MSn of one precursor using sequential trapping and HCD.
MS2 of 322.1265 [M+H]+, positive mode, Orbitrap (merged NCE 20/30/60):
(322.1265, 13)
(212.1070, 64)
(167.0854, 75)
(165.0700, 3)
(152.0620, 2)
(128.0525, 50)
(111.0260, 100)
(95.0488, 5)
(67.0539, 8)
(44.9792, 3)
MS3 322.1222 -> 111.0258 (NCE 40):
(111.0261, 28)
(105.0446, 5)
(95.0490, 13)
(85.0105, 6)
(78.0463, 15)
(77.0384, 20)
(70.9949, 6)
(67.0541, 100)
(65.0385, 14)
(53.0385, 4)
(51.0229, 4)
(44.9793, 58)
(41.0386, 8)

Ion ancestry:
C20H20NOS+ -(C14H13NO)-> C6H7S+
{"formula": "C20H19NOS", "smiles": "O=C(Cc1ccc(-c2ccccc2)cc1)NCCc1cccs1"}
